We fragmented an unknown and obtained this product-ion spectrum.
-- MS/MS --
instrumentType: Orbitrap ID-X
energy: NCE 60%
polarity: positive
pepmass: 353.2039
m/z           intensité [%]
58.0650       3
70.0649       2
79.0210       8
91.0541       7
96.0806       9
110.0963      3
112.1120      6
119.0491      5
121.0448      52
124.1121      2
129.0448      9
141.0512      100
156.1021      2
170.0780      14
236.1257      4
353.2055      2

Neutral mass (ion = [M+H]+): 353.2039 - 1.0073 = 352.1966 Da.
At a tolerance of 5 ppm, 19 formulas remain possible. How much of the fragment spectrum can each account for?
C14H32N4O2S2 -0.1 ppm, 68%
C12H26F2N8S -0.8 ppm, 65%
C19H26F2N2O2 +1.1 ppm, 96%
Result: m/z 121.0448 explained (C8H6F+, C19H26F2N2O2); not explained (C14H32N4O2S2).
Highest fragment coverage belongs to C19H26F2N2O2, which deviates by +1.1 ppm and has RDBE 7.
Formulas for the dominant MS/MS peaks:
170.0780 C9H10F2N+, loss of C10H17NO2
141.0512 C8H7F2+, loss of C11H20N2O2
121.0448 C8H6F+, loss of C11H21FN2O2
96.0806 C6H10N+, loss of C13H17F2NO2
91.0541 C7H7+, loss of C12H20F2N2O2; benzyl/tropylium
Proposed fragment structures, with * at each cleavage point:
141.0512 *CCc1cc(F)ccc1F
The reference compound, CCN1CC2(CCN(CCc3cc(F)ccc3F)CC2)OC(C)C1=O, has the formula C19H26F2N2O2.
